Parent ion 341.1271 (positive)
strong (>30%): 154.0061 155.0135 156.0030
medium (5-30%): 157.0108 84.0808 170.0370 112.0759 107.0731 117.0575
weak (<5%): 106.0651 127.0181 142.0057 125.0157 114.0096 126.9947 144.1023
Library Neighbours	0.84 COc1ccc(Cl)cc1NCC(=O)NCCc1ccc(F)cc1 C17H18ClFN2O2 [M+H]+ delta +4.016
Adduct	[M+H]+
Formula	C16H21ClN2O4
Fragments	170.0370 C8H9ClNO+; 154.0061 C7H5ClNO+; 84.0808 C5H10N+
Diagnostic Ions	125.0157 = chlorobenzyl, 84.0808 = tetrahydropyridinium (piperidine type)
Rdbe	7
Smiles	C(Nc1cc(Cl)ccc1OC)C(=O)N1CCC(C(=O)OC)CC1
Instrument	Bruker timsTOF Pro 2
Collision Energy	60 eV
Ccs	179.8
